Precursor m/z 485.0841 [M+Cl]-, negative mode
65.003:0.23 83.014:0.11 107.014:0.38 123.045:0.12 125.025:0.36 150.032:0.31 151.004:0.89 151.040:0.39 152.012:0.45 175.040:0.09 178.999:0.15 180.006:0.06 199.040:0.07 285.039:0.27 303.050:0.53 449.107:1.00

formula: C21H22O11
fragments: 449.107 C21H21O11-; 152.012 C7H4O4-; 151.040 C8H7O3-; 151.004 C7H3O4-; 150.032 C8H6O3-; 125.025 C6H5O3-; 107.014 C6H3O2-; 65.003 C4HO-
rdbe: 11
np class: Shikimates and Phenylpropanoids > Flavonoids > Dihydroflavonols
smiles: CC1OC(OC2C(=O)c3c(O)cc(O)cc3OC2c2ccc(O)c(O)c2)C(O)C(O)C1O
name: Astilbin
reported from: Smilax glabra, Vitis vinifera, Hypericum perforatum and 19 more
instrument: Orbitrap ID-X
collision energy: stepped or merged NCE 15/20/60
